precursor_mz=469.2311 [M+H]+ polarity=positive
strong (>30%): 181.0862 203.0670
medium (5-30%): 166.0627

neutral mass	468.2224
candidate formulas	C19H32ClF3N6O2 (+2.3 ppm), C27H30F2N2O3 (+2.9 ppm), C12H35ClFN10O4P (-3.1 ppm), C22H36F4N2S2 (-3.8 ppm); 91 CHNOPSFCl formulas within 5 ppm
formula	C27H30F2N2O3
fragments	203.0670 C13H9F2+, 181.0862 C10H13O3+, 166.0627 C9H10O3+
class	Benzenoids > Benzene and substituted derivatives > Diphenylmethanes
name	lomerizine
smiles	COc1ccc(CN2CCN(C(c3ccc(F)cc3)c3ccc(F)cc3)CC2)c(OC)c1OC
instrument	Orbitrap ID-X
collision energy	NCE 30%
